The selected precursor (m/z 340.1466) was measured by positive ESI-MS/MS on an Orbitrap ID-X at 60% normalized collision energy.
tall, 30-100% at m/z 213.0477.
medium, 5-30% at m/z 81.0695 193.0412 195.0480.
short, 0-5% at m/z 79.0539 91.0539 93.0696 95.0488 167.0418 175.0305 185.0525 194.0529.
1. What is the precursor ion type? [M+H]+
2. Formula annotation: C16H19F2N3O3
3. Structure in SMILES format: O=C(NC1(CCO)CCOCC1)c1cccc2[nH]c(C(F)F)nc12
4. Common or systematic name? 2-(difluoromethyl)-N-[4-(2-hydroxyethyl)oxan-4-yl]-1H-1,3-benzodiazole-4-carboxamide
